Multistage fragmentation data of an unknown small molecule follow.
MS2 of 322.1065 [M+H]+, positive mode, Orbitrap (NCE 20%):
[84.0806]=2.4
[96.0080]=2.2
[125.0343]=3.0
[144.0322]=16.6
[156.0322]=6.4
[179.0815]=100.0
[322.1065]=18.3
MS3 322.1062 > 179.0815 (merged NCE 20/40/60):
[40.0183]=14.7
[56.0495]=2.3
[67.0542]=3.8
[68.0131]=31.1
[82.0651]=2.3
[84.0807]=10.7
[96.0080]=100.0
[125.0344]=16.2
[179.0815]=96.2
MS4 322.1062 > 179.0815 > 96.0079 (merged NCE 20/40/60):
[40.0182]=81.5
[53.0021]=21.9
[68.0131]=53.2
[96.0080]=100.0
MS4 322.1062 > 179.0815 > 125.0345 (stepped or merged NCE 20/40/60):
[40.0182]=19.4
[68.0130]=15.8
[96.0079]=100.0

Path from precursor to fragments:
C14H17ClN5O2+ -(C5H6ClN3)-> C9H11N2O2+ -(C5H9N)-> C4H2NO2+
C14H17ClN5O2+ -(C5H6ClN3)-> C9H11N2O2+ -(C4H6)-> C5H5N2O2+
Which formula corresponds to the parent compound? C14H16ClN5O2. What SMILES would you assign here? CN(c1ncc(Cl)cn1)C1CCN(C(=O)c2ccno2)CC1.
